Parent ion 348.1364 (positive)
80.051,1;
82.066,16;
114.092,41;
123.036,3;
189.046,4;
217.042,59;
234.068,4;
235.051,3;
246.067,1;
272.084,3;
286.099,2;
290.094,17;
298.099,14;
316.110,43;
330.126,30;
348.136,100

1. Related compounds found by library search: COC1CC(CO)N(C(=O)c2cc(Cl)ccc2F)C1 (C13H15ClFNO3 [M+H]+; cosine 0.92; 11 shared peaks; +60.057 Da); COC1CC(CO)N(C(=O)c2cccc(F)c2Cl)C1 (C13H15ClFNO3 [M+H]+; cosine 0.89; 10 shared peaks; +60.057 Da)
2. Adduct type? [M+H]+
3. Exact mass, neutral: 347.1281
4. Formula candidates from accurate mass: C11H22N7O2PS (-0.6 ppm), C17H18FN3O4 (+2.8 ppm), C17H19ClFN5 (-6.3 ppm); 74 CHNOPSFCl formulas within 10 ppm
5. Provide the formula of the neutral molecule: C17H18FN3O4
6. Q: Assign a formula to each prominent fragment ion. 330.126 C17H17FN3O3+, 316.110 C16H15FN3O3+, 298.099 C16H13FN3O2+, 290.094 C14H13FN3O3+, 234.068 C11H9FN3O2+, 217.042 C11H6FN2O2+, 114.092 C6H12NO+, 82.066 C5H8N+
7. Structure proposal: COC1CC(CO)N(C(=O)c2ccc(=O)n(-c3ccccc3F)n2)C1
8. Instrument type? Bruker timsTOF Pro 2
9. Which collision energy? 20 eV
10. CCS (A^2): 180.0
